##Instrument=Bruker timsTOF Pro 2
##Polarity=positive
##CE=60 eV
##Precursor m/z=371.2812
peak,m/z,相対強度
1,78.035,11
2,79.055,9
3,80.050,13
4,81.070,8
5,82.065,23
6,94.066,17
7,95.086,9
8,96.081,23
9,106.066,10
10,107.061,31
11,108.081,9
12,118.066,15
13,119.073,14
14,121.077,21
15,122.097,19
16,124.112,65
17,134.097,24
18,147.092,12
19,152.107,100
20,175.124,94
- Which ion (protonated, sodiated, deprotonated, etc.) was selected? [M+H]+
- Neutral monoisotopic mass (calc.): 370.2733
- So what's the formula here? C22H34N4O
- Give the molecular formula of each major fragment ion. 175.124 C11H15N2+; 152.107 C9H14NO+; 134.097 C9H12N+; 124.112 C8H14N+; 121.077 C7H9N2+; 107.061 C6H7N2+; 96.081 C6H10N+; 82.065 C5H8N+
- Structure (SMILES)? c1(N2CCC(CN(CC)C(=O)C3CCN(C4CC4)CC3)CC2)ccccn1
- Which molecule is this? 1-cyclopropyl-N-ethyl-N-{[1-(pyridin-2-yl)piperidin-4-yl]methyl}piperidine-4-carboxamide
